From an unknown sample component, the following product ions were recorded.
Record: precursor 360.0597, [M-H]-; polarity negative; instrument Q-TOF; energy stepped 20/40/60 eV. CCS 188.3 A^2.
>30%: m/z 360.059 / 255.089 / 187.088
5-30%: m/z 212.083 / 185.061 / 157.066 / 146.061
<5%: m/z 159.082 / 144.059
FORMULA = C15H15N5O2S2
SMILES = c1c(C)cc(-c2cc(C(=O)Nc3nnc(SC)s3)[nH]n2)c(O)c1C
NAME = 3-(2-hydroxy-3,5-dimethylphenyl)-N-[5-(methylsulfanyl)-1,3,4-thiadiazol-2-yl]-1H-pyrazole-5-carboxamide
